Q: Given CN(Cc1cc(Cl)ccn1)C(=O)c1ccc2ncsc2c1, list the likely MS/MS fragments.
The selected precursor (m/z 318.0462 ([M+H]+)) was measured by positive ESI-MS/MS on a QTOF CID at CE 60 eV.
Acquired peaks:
dominant (over 30%): 134.006 [C7H4NS+]
intermediate (5 to 30%): 90.034 [C6H4N+],106.995,162.001 [C8H4NOS+]
minor (up to 5%): 162.013
CCS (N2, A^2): 173.4
